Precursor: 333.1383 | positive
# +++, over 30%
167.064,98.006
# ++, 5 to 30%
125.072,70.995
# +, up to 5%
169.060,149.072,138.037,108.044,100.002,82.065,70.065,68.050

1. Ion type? [M+H]+
2. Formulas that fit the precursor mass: C16H20N4O2S (+1.0 ppm), C11H23F3N4S2 (-1.8 ppm), C10H26Cl2N6S (-2.0 ppm); 64 CHNOPSFCl formulas within 10 ppm
3. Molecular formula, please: C16H20N4O2S
4. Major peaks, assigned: 167.064 C8H11N2S+, 125.072 C6H9N2O+, 98.006 C4H4NS+, 70.065 C4H8N+
5. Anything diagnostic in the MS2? 70.065 = pyrrolinium (proline/pyrrolidine immonium)
6. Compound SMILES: CC(=O)NCc1cc(OC2CCN(Cc3cscn3)C2)ccn1
7. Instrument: Bruker timsTOF Pro 2
8. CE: 40 eV
9. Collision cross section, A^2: 175.4
